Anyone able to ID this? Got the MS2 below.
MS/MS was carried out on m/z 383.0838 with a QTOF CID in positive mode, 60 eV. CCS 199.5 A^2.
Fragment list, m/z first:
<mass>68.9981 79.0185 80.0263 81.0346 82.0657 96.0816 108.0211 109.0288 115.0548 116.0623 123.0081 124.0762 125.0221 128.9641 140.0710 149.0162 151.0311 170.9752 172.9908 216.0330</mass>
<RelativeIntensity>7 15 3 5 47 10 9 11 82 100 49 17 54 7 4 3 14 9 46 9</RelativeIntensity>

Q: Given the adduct [M+H]+, what is the neutral mass? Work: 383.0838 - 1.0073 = 382.0765 Da.
Mass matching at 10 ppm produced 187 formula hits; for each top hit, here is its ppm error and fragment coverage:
C11H14F3N6O4P -0.3 ppm, 100%
C12H14ClF3N6O3 -0.7 ppm, 100%
C15H18N4O4S2 -1.1 ppm, 100%
C12H16F2N4O6S +1.7 ppm, 100%
C17H19ClN2O4S +2.9 ppm, 100%
Both C17H19ClN2O4S and C15H18N4O4S2 account for the product ions equally. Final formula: C17H19ClN2O4S (+2.9 ppm, RDBE 9).
Assign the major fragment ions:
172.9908 C6H5O4S+, loss of C11H15ClN2
151.0311 C9H8Cl+, loss of C8H12N2O4S
124.0762 C7H10NO+, loss of C10H10ClNO3S
116.0623 C9H8+, loss of C8H12ClN2O4S
115.0548 C9H7+, loss of C8H13ClN2O4S
82.0657 C5H8N+, loss of C12H12ClNO4S
79.0185 C5H3O+, loss of C12H17ClN2O3S
Fragment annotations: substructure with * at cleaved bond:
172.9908 *C(=O)c1cc(S(*)(=O)=O)c(C)o1
151.0311 *C1CC1c1cccc(Cl)c1
116.0623 *c1cccc(C2CC2*)c1
115.0548 *c1cccc(C2CC2*)c1
Name: N-[(1R,2S)-2-(3-chlorophenyl)cyclopropyl]-4-(dimethylsulfamoyl)-5-methylfuran-2-carboxamide; Formula: C17H19ClN2O4S; SMILES: Cc1oc(C(=O)NC2CC2c2cccc(Cl)c2)cc1S(=O)(=O)N(C)C
Be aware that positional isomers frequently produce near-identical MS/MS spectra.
